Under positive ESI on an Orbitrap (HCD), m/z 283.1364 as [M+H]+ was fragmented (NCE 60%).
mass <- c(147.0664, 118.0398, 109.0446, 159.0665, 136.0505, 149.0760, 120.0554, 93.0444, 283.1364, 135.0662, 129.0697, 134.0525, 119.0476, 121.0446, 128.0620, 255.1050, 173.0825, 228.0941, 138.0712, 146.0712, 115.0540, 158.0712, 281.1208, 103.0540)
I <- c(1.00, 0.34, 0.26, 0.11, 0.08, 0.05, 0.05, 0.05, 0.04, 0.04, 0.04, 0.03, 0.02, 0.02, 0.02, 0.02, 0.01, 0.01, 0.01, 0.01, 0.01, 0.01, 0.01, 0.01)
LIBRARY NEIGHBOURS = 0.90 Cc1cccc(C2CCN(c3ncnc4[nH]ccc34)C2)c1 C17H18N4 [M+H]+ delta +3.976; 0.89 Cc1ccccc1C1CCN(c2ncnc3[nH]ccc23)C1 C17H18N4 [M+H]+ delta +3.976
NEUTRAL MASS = 282.1281
FORMULA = C16H15FN4
FRAGMENTS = 147.0664 C7H7N4+; 118.0398 C6H4N3+; 109.0446 C7H6F+
SMILES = Fc1ccccc1C1CCN(c2ncnc3[nH]ccc23)C1
